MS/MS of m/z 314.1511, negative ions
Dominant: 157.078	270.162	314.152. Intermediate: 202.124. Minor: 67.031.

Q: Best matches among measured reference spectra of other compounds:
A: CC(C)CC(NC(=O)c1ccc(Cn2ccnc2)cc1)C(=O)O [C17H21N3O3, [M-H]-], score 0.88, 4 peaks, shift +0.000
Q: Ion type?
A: [M-H]-
Q: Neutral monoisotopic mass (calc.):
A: 315.1583
Q: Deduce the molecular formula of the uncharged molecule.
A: C17H21N3O3
Q: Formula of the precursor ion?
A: C17H20N3O3-
Q: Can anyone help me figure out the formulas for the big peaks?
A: 270.162 C16H20N3O-, 202.124 C13H16NO-, 157.078 C10H9N2-, 67.031 C3H3N2-
Q: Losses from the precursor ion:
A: CO2 (carbon dioxide) to 270.162
Q: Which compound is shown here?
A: (2S,3S)-3-methyl-2-({4-[(1H-pyrazol-1-yl)methyl]phenyl}formamido)pentanoic acid
Q: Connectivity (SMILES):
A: CCC(C)C(NC(=O)c1ccc(Cn2cccn2)cc1)C(=O)O
Q: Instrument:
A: Bruker timsTOF Pro 2
Q: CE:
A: 20 eV
Q: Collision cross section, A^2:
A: 187.2
